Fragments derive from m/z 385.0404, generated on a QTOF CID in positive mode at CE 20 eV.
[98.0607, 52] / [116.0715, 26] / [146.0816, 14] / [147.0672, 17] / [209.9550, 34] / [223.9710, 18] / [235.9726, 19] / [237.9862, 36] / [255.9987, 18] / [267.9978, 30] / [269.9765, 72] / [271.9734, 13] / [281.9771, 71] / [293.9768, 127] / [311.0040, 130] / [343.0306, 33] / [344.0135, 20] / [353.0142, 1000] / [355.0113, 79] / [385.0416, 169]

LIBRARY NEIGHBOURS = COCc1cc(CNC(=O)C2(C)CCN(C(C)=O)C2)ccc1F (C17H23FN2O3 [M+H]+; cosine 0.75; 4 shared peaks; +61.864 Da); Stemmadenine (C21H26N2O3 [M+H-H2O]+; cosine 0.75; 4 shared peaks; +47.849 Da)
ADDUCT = [M+H]+
FORMULA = C15H17BrN2O5
FRAGMENTS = 353.0142 C14H14BrN2O4+, 311.0040 C12H12BrN2O3+, 293.9768 C12H9BrNO3+, 281.9771 C11H9BrNO3+, 269.9765 C10H9BrNO3+
RDBE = 8
NAME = methyl 2-{2-[(1-acetylazetidin-3-yl)oxy]acetamido}-4-bromobenzoate
SMILES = O=C(C)N1CC(OCC(=O)Nc2cc(Br)ccc2C(=O)OC)C1
